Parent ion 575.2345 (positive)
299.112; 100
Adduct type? [2M+Na]+. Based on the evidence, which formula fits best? C13H16N4O3. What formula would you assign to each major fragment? 299.112 C13H16N4NaO3+. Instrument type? Bruker timsTOF Pro 2. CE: 20 eV. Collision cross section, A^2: 247.0.
